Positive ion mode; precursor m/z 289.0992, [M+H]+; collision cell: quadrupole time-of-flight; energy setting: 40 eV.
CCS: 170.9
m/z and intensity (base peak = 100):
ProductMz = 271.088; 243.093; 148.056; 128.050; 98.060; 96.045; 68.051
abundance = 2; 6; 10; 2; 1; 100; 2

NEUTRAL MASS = 288.0910
PRECURSOR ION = C15H14FN2O3+
NEUTRAL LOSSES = CH2O2 (formic acid (or H2O + CO)) to 243.093
FORMULA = C15H13FN2O3
GROUPS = carboxylic acid, benzene ring, pyrimidine, aryl fluoride
SMILES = Cc1nc(C=Cc2cccc(F)c2)[nH]c(=O)c1CC(=O)O
